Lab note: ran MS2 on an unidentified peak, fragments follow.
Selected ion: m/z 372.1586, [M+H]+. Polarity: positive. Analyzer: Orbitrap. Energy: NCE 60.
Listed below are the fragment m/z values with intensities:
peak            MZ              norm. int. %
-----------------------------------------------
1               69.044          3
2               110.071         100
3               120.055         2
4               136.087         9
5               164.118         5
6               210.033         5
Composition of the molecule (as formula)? C17H21N7OS
SMILES: Cn1cc(-c2nc(C(=O)NC3CCN(c4nccn4C)CC3)cs2)cn1
